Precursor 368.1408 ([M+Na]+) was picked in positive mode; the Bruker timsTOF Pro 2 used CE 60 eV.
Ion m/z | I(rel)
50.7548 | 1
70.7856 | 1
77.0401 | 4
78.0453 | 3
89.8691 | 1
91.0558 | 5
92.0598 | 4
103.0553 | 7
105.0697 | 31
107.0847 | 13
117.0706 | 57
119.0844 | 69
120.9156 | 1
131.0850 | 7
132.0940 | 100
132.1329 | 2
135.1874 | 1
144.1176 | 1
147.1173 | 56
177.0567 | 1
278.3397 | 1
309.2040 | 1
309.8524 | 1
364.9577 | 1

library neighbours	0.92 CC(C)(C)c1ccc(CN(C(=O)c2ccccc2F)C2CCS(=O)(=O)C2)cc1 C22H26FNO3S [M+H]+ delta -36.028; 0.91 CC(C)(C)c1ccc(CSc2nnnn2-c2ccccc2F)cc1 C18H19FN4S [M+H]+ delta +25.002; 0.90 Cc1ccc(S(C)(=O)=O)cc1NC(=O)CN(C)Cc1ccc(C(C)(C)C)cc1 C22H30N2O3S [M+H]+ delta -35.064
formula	C18H23N3O2S
name	1-[(5-{[(4-tert-butylphenyl)methyl]sulfanyl}-1,3,4-oxadiazol-2-yl)methyl]pyrrolidin-2-one
smiles	CC(C)(C)c1ccc(CSc2nnc(CN3CCCC3=O)o2)cc1
